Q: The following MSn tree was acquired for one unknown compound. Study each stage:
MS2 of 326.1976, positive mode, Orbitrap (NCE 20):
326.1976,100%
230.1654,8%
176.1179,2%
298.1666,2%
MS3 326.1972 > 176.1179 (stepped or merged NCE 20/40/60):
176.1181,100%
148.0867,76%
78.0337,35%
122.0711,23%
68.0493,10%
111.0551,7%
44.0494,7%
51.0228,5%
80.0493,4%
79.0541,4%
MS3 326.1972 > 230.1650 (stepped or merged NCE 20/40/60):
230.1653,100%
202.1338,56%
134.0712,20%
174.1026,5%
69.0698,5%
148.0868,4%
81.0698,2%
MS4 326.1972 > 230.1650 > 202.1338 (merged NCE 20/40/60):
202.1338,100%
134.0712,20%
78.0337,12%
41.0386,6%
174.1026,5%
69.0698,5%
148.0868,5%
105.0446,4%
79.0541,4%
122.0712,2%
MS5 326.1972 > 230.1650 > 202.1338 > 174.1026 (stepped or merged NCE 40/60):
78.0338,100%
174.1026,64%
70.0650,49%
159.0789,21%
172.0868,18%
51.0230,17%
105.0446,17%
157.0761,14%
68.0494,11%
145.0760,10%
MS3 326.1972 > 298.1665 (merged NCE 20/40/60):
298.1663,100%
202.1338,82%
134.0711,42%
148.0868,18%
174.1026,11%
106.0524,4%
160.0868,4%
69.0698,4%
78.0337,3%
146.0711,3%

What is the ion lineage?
C18H24N5O+ -(C8H10N2O)-> C10H14N3+
C18H24N5O+ -(C4H4N2O)-> C14H20N3+ -(C2H4)-> C12H16N3+ -(C2H4)-> C10H12N3+
C18H24N5O+ -(C2H4)-> C16H20N5O+
Adduct	[M+H]+
Formula	C18H23N5O
Smiles	c1cnc(OCC2CCN(c3cc(C4CCC4)ncn3)CC2)cn1
